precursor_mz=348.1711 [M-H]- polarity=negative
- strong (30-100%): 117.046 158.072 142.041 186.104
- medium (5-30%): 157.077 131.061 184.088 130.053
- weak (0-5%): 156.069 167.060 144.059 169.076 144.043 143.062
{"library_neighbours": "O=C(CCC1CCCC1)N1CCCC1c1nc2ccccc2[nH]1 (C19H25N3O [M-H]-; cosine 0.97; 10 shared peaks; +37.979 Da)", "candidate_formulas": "C21H23N3O2 (-1.9 ppm), C13H25ClFN7O (-2.7 ppm), C15H28ClF4NO (-3.4 ppm); 36 CHNOPSFCl formulas within 10 ppm", "formula": "C21H23N3O2", "fragments": "186.104 C11H12N3-; 158.072 C9H8N3-; 157.077 C10H9N2-; 142.041 C8H4N3-; 117.046 C7H5N2-", "smiles": "COc1ccccc1CCC(=O)N1CCCC1c1nc2ccccc2[nH]1", "name": "1-[2-(1H-1,3-benzodiazol-2-yl)pyrrolidin-1-yl]-3-(2-methoxyphenyl)propan-1-one", "instrument": "Bruker timsTOF Pro 2", "collision_energy": "60 eV", "ccs": "255.8"}
